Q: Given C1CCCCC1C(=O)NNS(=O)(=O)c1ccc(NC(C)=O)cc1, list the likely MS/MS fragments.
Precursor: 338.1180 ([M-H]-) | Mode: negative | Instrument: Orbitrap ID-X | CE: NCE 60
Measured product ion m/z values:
peak_mz=41.003, height=0.04
peak_mz=92.050, height=0.07
peak_mz=133.053, height=0.02
peak_mz=134.060, height=1.00
peak_mz=150.055, height=0.05
peak_mz=198.022, height=0.16
